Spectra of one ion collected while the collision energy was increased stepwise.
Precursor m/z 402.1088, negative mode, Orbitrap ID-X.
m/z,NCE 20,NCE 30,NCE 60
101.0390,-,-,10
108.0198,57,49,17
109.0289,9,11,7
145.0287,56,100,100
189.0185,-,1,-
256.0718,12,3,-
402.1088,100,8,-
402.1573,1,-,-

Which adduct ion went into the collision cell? [M-H]-. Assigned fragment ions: 256.0718 C13H10N3O3-; 109.0289 C6H5O2-; 108.0198 C4H2N3O-; 101.0390 C8H5-. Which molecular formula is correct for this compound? C22H17N3O5. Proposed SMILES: O=C(Nc1cnn(CC2COc3ccccc3O2)c1)c1cc(=O)c2ccccc2o1.
